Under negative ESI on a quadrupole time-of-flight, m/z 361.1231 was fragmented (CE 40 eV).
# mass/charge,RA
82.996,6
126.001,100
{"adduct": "[M+HCOO]-", "neutral_mass": "316.1245", "formula": "C17H20N2O2S", "fragments": "126.001 C5H4NOS-, 82.996 C4H3S-", "groups": "amide, benzene ring, thiophene", "smiles": "CC(C)(CNC(=O)c1cc(C(N)=O)cs1)Cc1ccccc1"}
